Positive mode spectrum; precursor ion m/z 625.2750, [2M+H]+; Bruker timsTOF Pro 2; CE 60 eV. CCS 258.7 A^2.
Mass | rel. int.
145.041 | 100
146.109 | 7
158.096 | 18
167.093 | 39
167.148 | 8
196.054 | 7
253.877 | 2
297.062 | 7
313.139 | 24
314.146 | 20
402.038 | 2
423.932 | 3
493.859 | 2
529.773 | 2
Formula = C15H16N6O2
Precursor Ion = C30H33N12O4+
Groups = amide; methoxy; benzene ring; pyrrolidine; pyrazole
Smiles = COC1CC(c2ncn[nH]2)N(C(=O)c2cccc3[nH]ncc23)C1
